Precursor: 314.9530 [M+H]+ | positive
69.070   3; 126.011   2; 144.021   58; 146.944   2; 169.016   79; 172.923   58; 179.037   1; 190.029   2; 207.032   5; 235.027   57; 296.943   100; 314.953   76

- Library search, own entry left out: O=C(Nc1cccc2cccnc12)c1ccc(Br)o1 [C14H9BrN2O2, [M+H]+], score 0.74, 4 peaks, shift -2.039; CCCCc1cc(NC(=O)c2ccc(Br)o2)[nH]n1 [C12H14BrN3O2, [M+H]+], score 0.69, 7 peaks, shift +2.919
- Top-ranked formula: C11H8BrClN2O2
- Top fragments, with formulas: 296.943 C11H7BrClN2O+, 235.027 C11H8ClN2O2+, 207.032 C10H8ClN2O+, 172.923 C5H2BrO2+, 169.016 C7H6ClN2O+
- how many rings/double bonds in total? 8
- So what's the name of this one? 5-bromo-N-(5-chloro-6-methyl-2-pyridinyl)-2-furamide
- Identify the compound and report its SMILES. Cc1nc(NC(=O)c2ccc(Br)o2)ccc1Cl
- Instrument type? Orbitrap ID-X
- CE: 30% (normalized)
